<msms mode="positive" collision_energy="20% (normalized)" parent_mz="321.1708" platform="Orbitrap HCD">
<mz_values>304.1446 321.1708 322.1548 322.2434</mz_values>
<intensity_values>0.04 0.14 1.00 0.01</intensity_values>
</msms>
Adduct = [M+H]+
Candidate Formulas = C15H25FO6 (0.0 ppm), C11H21F5N4O (-0.1 ppm), C19H20N4O (-0.6 ppm), C18H24O5 (+3.6 ppm), C16H21FN4O2 (-4.2 ppm); 15 CHNOPSFCl formulas within 5 ppm
Formula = C19H20N4O
Fragments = 304.1446 C19H18N3O+
Rdbe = 12
Class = Organoheterocyclic compounds > Piperidines > Phenylpiperidines
Smiles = NC(=O)c1cccc2cn(-c3ccc(C4CCCNC4)cc3)nc12
Name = Niraparib
